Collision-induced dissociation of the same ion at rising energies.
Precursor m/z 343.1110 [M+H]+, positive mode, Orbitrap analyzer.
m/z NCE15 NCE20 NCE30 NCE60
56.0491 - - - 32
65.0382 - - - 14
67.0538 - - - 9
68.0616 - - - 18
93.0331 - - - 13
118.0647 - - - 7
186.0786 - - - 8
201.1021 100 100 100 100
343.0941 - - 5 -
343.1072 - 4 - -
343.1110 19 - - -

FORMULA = C18H18N2O3S
SMILES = Cc1c(CS(=O)(=O)c2ccccc2)c(=O)n(-c2ccccc2)n1C
NAME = 1,5-dimethyl-2-phenyl-4-[(phenylsulfonyl)methyl]-1,2-dihydro-3H-pyrazol-3-one
